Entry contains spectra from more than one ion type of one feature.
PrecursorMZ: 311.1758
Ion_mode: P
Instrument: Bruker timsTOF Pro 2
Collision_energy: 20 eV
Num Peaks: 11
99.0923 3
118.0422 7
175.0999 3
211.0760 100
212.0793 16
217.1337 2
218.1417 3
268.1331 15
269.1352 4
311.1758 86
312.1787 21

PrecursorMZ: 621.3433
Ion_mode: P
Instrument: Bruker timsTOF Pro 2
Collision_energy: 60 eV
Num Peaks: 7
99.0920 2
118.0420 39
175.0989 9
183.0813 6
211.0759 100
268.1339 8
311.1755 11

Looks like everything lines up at 310.1685 from 311.1758 as [M+H]+, 310.1680 from 621.3433 as [2M+H]+ neutral.
- What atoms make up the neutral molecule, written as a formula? C19H22N2O2
- Major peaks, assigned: from the [2M+H]+ precursor, 311.1755 C19H23N2O2+; 268.1339 C17H18NO2+; 211.0759 C14H11O2+; 183.0813 C13H11O+
- Propose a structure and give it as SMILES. O=C(c1ccc(COc2ccccc2)cc1)N1CCCNCC1
